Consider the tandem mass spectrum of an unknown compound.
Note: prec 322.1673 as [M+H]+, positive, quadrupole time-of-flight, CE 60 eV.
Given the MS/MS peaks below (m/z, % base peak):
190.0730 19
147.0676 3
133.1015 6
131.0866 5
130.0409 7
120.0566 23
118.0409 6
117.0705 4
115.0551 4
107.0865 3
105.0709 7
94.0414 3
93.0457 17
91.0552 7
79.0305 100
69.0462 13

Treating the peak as [M+H]+ leaves a neutral of 322.1673 - 1.0073 = 321.1600 Da.
For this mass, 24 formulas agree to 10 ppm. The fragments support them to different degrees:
C15H20FN5O2 -0.2 ppm, 100%
C18H19N5O +3.3 ppm, 100%
C15H23N5OS -7.2 ppm, 100%
C13H19F4N5 +7.4 ppm, 92%
Candidate C18H19N5O preferred (+3.3 ppm, RDBE 12); candidates such as C15H20FN5O2 achieve the same coverage only with more heteroatom kinds.
Main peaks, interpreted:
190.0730 C8H8N5O+, loss of C10H12
120.0566 C6H6N3+, loss of C12H14N2O
105.0709 C8H9+, loss of C10H11N5O
79.0305 C4H3N2+, loss of C14H17N3O
69.0462 C3H5N2+, loss of C15H15N3O
So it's Cc1ccc(C)c(C(C)NC(=O)c2ccc(-n3ccnc3)nn2)c1, which fits C18H19N5O.
